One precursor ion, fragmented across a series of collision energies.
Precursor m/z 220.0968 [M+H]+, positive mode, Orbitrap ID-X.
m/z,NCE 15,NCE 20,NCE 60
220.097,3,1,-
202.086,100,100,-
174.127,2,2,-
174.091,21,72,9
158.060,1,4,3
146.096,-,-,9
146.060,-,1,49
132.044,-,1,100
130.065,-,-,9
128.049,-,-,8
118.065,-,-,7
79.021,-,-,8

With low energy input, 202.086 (C12H12NO2+) is the prominent product ion; with high energy input, 132.044 (C8H6NO+) is.
- Determine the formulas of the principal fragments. 202.086 C12H12NO2+; 174.091 C11H12NO+; 146.060 C9H8NO+; 132.044 C8H6NO+
- What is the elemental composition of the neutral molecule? C12H13NO3
- Proposed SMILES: O=C(O)CCC1Cc2ccccc2NC1=O
